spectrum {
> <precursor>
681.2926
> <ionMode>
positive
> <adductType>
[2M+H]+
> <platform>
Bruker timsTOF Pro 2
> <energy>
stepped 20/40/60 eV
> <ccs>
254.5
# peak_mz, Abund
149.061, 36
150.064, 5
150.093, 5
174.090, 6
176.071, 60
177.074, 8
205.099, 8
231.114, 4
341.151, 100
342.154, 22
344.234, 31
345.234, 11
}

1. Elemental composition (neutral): C19H20N2O4
2. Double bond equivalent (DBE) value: 11
3. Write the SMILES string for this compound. O=C(NCc1ccc2c(c1)OCCO2)N1CCc2ccc(O)cc2C1
